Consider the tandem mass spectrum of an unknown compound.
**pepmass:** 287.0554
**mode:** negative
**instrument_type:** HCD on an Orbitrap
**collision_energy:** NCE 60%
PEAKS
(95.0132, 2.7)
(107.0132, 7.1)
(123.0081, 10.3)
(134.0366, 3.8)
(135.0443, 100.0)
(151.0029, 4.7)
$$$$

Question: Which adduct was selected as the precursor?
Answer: [M-H]-
Question: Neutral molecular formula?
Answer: C15H12O6
Question: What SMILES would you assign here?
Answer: Oc1ccc(C=CC(=O)c2ccc(O)c(O)c2O)cc1O
Question: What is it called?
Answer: Okanin
Question: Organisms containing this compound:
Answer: Cacia confusa, Acacia confusa, among others
